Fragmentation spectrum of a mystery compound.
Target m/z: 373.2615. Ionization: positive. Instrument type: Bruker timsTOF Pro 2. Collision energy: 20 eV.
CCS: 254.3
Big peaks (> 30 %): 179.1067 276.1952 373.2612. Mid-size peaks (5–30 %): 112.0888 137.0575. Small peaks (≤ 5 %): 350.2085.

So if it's [M+H]+, the molecule itself is 373.2615 - 1.0073 = 372.2542 Da.
Of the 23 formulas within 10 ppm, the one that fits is C21H32N4O2 (+4.6 ppm, RDBE 8).
Working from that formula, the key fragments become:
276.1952 C17H26NO2+, loss of C4H7N3
179.1067 C11H15O2+, loss of C10H18N4
112.0888 C5H10N3+, loss of C16H23NO2
Candidate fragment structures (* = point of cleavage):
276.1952 *CC1CCCN(Cc2ccc(OC)c(OCCC)c2)C1
179.1067 *Cc1ccc(OC)c(OCCC)c1
112.0888 *Cn1nc(C)nc1C
Annotated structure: 3-[(3,5-dimethyl-1H-1,2,4-triazol-1-yl)methyl]-1-[(4-methoxy-3-propoxyphenyl)methyl]piperidine (C21H32N4O2), CCCOc1cc(CN2CCCC(Cn3nc(C)nc3C)C2)ccc1OC
